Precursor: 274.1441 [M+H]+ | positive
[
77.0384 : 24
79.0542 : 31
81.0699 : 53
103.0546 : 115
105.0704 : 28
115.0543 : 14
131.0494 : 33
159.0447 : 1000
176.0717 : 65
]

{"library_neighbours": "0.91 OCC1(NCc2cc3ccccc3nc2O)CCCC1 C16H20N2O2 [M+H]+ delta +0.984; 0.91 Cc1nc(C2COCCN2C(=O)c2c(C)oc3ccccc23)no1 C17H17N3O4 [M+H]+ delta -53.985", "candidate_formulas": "C7H21FN5O3P (+0.8 ppm), C16H19NO3 (+1.2 ppm), C9H19N7OS (-1.3 ppm), C11H20ClN5O (+4.3 ppm), C11H19F4NO2 (+6.0 ppm); 13 CHNOPSFCl formulas within 10 ppm", "formula": "C16H19NO3", "fragments": "176.0717 C10H10NO2+, 159.0447 C10H7O2+, 131.0494 C9H7O+, 103.0546 C8H7+, 81.0699 C6H9+, 79.0542 C6H7+", "diagnostic_ions": "77.0384 = phenyl", "smiles": "Cc1c(C(=O)NC2CCOC(C)C2)oc2ccccc12", "instrument": "Bruker timsTOF Pro 2", "collision_energy": "40 eV", "ccs": "163.8"}
